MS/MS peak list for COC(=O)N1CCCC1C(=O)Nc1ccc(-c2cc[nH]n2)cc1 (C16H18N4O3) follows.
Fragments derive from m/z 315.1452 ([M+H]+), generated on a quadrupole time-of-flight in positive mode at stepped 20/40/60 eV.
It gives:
High (>30%): [128.0711 [C6H10NO2+]]
Mid (5-30%): [82.0656 [C5H8N+], 84.0813 [C5H10N+]]
Low (<5%): [160.0876 [C9H10N3+], 283.1196 [C15H15N4O2+]]
